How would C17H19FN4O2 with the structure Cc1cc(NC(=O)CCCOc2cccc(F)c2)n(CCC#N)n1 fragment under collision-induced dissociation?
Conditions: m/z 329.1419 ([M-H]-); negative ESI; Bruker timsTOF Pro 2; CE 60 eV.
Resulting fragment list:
Minor [≤ 5 %]	122.037 [C5H4N3O-]
Intermediate [5–30 %]	91.020 96.057 [C4H6N3-]
Dominant [> 30 %]	111.025 [C6H4FO-]
